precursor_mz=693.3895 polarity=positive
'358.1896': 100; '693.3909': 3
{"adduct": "[2M+Na]+", "formula": "C21H25N3O", "instrument": "Bruker timsTOF Pro 2", "collision_energy": "20 eV", "ccs": "253.6"}
